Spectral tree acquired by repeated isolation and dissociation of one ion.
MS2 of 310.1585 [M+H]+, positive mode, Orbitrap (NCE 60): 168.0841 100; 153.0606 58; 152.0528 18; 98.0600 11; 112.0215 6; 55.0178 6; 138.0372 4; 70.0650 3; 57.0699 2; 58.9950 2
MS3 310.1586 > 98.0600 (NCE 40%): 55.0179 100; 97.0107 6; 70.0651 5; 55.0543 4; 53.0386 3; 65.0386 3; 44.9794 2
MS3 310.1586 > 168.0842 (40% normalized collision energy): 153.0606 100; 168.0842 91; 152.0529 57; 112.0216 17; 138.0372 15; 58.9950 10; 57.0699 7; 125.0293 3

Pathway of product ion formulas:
C15H24N3O2S+ -(C10H16N2OS)-> C5H8NO+
C15H24N3O2S+ -(C6H10N2O2)-> C9H14NS+
Determine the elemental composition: C15H23N3O2S
Give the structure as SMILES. CC(NC(=O)C1CCCC(=O)N1)c1nc(C(C)(C)C)cs1
